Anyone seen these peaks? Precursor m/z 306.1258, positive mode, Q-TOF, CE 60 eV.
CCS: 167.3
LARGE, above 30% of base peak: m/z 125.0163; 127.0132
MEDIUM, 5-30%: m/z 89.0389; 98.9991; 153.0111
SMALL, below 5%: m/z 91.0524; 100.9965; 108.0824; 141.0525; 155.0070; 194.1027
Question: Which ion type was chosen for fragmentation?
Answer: [M+H-H2O]+
Question: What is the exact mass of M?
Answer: 323.1288
Question: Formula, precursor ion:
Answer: C17H21ClNO2+
Question: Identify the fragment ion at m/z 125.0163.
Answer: C7H6Cl+
Question: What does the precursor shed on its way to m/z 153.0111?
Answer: C9H15NO
Question: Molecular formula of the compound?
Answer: C17H22ClNO3
Question: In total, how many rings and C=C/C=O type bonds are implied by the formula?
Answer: 7
Question: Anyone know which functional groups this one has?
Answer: amide; alcohol; benzene ring; pyrrolidine; aryl chloride
Question: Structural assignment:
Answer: Cc1c(Cl)cccc1C(=O)N1CCCC1C1COCCC1O
